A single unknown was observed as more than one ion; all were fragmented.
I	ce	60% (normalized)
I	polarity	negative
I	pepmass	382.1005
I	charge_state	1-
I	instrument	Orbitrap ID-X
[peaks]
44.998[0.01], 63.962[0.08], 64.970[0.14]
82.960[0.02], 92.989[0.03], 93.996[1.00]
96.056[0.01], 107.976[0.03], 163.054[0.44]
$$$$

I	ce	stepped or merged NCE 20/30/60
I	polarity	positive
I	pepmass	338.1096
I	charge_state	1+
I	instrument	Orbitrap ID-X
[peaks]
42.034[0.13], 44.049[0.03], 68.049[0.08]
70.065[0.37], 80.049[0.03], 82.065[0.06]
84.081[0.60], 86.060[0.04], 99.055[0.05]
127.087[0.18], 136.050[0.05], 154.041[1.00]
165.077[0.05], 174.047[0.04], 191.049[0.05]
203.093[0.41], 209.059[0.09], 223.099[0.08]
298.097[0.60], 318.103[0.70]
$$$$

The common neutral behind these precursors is 337.1023 from 382.1005 as [M+HCOO]-, 337.1023 from 338.1096 as [M+H]+.
Which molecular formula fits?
C11H17F2N5O3S
Annotate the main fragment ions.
from the [M+HCOO]- precursor, 163.054 C5H11N2O2S-; 93.996 CH4NO2S-; 92.989 CH3NO2S-; 64.970 HO2S-; 63.962 O2S-
Proposed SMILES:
CNS(=O)(=O)C1CCN(C(=O)Nc2cnn(C)c2C(F)F)C1
